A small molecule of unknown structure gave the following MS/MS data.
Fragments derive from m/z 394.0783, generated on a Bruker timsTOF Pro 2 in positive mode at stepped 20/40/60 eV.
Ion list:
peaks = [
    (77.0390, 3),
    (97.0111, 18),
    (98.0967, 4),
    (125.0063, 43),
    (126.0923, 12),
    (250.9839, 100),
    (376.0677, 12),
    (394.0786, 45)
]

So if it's [M+H]+, the molecule itself is 394.0783 - 1.0073 = 393.0710 Da.
Q: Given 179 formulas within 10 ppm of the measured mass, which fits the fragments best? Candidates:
C10H12F5N5O6 +0.6 ppm, 100%
C18H19NO5S2 +1.4 ppm, 100%
C19H15N5OS2 -2.0 ppm, 100%
NOTE: C18H19NO5S2 and C10H12F5N5O6 tie on coverage -> reporting C18H19NO5S2 (+1.4 ppm, RDBE 10)
Product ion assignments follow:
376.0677 C18H18NO4S2+, loss of water (H2O)
250.9839 C11H7O3S2+, loss of C7H13NO2
126.0923 C7H12NO+, loss of C11H8O4S2
125.0063 C6H5OS+, loss of C12H15NO4S
98.0967 C6H12N+, loss of C12H8O5S2
97.0111 C5H5S+, loss of C13H15NO5S
Parts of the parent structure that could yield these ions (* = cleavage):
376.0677 *C(=O)C1CCCN(C(=O)c2ccc(S(=O)(=O)c3ccccc3)s2)C1C
250.9839 *C(=O)c1ccc(S(=O)(=O)c2ccccc2)s1
98.0967 *C1CCCN(*)C1C
Everything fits rac-(2R,3R)-1-[5-(benzenesulfonyl)thiophene-2-carbonyl]-2-methylpiperidine-3-carboxylic acid, C18H19NO5S2, SMILES CC1C(C(=O)O)CCCN1C(=O)c1ccc(S(=O)(=O)c2ccccc2)s1.
